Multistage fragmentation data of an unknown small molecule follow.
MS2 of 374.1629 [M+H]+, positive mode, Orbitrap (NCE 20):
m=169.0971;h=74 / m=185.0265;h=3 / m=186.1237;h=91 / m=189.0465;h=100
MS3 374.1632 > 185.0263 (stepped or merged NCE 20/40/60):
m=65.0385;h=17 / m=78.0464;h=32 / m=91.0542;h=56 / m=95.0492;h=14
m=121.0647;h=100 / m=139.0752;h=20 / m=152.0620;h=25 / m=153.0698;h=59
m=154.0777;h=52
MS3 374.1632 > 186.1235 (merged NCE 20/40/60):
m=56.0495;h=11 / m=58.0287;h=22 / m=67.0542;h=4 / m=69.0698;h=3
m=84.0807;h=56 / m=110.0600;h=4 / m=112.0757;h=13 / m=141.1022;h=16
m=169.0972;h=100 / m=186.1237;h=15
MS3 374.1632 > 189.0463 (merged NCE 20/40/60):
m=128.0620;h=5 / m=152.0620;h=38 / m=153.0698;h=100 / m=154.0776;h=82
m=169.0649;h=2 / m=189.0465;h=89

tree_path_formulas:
C20H25ClN3O2+ -(C12H9Cl)-> C8H16N3O2+
C20H25ClN3O2+ -(C8H15N3O2)-> C12H10Cl+
Question: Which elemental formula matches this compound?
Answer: C20H24ClN3O2
Question: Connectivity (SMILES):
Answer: CNC(=O)C1CCCN(C(=O)NC(C)c2ccc(Cl)c3ccccc23)C1
